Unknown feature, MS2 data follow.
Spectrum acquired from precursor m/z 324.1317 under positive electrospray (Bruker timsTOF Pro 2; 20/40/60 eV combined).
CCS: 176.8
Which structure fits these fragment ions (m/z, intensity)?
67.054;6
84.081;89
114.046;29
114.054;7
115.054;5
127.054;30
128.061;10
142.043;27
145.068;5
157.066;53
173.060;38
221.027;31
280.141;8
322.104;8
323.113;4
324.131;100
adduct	[M+Na]+
formula	C16H19N3O3
smiles	c1(-c2ccccc2)noc(=O)n1CC(=O)N(CC)CC(=C)C
